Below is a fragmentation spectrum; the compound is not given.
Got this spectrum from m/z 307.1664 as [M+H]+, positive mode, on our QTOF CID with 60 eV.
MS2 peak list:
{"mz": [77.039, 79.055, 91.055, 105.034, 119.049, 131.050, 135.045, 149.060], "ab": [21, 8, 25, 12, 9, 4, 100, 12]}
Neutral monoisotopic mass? 306.1580. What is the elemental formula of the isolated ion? C16H23N2O4+. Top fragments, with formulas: 149.060 C9H9O2+, 135.045 C8H7O2+, 105.034 C7H5O+, 91.055 C7H7+, 77.039 C6H5+. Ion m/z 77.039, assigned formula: C6H5+. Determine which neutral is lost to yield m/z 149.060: C7H14N2O2. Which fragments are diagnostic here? 91.055 = benzyl/tropylium; 77.039 = phenyl. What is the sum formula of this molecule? C16H22N2O4. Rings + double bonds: 7. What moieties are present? amide, benzene ring. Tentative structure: CCN(C)C(=O)C(C)NC(=O)CCc1cccc2c1OCO2.
